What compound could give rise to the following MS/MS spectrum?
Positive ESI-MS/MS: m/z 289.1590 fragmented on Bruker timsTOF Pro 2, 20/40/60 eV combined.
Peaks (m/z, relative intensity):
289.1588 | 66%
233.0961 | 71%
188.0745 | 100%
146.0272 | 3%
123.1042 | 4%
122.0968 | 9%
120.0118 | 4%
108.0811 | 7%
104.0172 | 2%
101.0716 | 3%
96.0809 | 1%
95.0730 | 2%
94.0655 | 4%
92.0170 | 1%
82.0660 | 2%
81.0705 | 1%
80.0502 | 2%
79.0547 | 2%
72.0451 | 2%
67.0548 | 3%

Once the [M+H]+ adduct is accounted for, M = 289.1590 - 1.0073 = 288.1517 Da.
Mass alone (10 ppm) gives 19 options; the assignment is C13H24N2O3S, error +3.3 ppm, RDBE 3.
Main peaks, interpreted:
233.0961 C9H17N2O3S+, loss of butene (C4H8)
188.0745 C8H14NO2S+, loss of C5H11NO
123.1042 C8H13N+, loss of C5H12NO3S
122.0968 C8H12N+, loss of C5H13NO3S
120.0118 C3H6NO2S+, loss of C10H19NO
108.0811 C7H10N+, loss of C6H15NO3S
94.0655 C6H8N+, loss of C7H17NO3S
The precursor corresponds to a C13H24N2O3S species with structure CC(C)(C)NC(=O)CN1CCS(=O)(=O)CC1C1CC1.
